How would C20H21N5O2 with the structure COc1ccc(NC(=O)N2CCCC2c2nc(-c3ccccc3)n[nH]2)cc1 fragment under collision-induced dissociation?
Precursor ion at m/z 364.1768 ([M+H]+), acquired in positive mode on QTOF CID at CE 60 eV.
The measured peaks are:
large [>30%]: 198.1034 [C12H12N3+], 146.0721 [C8H8N3+]. medium [5-30%]: 196.0875 [C12H10N3+], 185.0949, 184.0872 [C11H10N3+], 159.0800, 119.0610 [C7H7N2+], 104.0498 [C7H6N+], 95.0608 [C5H7N2+], 78.0346 [C5H4N+]. small [<5%]: 186.1023 [C11H12N3+], 183.0795, 122.0602 [C7H8NO+], 82.0529 [C4H6N2+], 77.0389 [C6H5+], 70.0654 [C4H8N+].
Collision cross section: 192.1
